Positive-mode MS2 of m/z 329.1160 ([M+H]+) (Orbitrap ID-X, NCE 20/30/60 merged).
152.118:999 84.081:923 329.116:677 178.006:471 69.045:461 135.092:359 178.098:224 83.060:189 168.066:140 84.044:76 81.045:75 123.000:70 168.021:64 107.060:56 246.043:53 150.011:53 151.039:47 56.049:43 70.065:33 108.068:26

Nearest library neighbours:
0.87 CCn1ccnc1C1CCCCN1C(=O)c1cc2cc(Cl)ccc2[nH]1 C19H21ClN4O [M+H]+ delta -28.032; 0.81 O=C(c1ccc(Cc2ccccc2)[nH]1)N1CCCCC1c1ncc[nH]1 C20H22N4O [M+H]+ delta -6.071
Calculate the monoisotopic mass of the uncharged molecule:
328.1091
Composition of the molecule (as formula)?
C17H17ClN4O
Note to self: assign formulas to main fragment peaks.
178.006 C9H5ClNO+, 152.118 C8H14N3+, 135.092 C8H11N2+, 84.081 C5H10N+, 69.045 C3H5N2+
Motif-indicating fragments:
84.081 = tetrahydropyridinium (piperidine type)
Deduced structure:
O=C(c1cc2cc(Cl)ccc2[nH]1)N1CCCCC1c1ncc[nH]1
